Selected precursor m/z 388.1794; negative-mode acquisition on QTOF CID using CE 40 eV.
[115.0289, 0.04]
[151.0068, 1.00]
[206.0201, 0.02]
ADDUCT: [M-H]-
CANDIDATE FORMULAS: C21H28ClN3O2 (-0.8 ppm), C15H29F2NO8 (+1.4 ppm), C17H29FN3O4P (-3.3 ppm), C12H29F2N7OS2 (+6.1 ppm); 76 CHNOPSFCl formulas within 10 ppm
FORMULA: C21H28ClN3O2
FRAGMENTS: 151.0068 C7H4ClN2-; 115.0289 C7H3N2-
RDBE: 9
SMILES: N#Cc1ccc(NC(=O)CCN2CCCCC2C2CCCCC2O)cc1Cl
